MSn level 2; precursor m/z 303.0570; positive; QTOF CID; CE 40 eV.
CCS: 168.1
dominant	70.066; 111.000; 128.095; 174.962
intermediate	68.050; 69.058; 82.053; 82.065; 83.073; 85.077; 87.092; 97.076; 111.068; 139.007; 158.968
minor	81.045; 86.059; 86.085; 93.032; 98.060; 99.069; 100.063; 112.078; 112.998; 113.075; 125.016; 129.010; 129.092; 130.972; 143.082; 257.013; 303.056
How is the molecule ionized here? [M+H]+
Deduce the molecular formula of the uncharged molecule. C12H15ClN2O3S
Structure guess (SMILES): NC1CCN(C(=O)CS(=O)(=O)c2ccc(Cl)cc2)C1
